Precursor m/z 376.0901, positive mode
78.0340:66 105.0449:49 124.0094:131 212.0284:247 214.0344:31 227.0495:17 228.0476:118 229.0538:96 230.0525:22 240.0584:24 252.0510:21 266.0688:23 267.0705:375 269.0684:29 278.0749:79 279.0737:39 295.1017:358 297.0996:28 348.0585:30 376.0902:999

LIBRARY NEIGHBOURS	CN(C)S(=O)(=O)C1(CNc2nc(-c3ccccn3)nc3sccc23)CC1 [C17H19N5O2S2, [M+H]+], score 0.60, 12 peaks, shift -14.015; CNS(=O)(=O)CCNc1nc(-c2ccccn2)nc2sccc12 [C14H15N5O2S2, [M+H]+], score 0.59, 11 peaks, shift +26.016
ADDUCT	[M+H]+
CANDIDATE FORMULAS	C16H23ClNO3PS (+0.9 ppm), C16H17N5O2S2 (+1.2 ppm), C15H19ClF5NS (-5.0 ppm), C11H15FN7O5P (-7.5 ppm), C14H16F2N3O5P (+8.7 ppm); 141 CHNOPSFCl formulas within 10 ppm
FORMULA	C16H17N5O2S2
NEUTRAL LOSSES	C2H4 (ethylene) to 348.0585
GROUPS	sulfonamide, pyridine, thiophene, pyrimidine
SMILES	NS(=O)(=O)C1(CNc2nc(-c3ccccn3)nc3sccc23)CCC1
NAME	1-({[2-(pyridin-2-yl)thieno[2,3-d]pyrimidin-4-yl]amino}methyl)cyclobutane-1-sulfonamide
INSTRUMENT	Bruker timsTOF Pro 2
COLLISION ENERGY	20/40/60 eV combined
CCS	180.9
